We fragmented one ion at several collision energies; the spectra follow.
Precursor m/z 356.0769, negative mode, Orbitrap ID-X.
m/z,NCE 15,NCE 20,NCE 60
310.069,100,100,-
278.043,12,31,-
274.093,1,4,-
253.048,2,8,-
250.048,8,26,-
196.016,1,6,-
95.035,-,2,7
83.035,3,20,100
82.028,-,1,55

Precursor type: [M+HCOO]-
Suggest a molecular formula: C12H14ClN5O3
So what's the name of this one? 2-{2-chloro-6-methoxy-4-[(1H-1,2,4-triazol-3-ylamino)methyl]phenoxy}acetamide
Proposed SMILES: NC(=O)COc1c(Cl)cc(CNc2ncn[nH]2)cc1OC
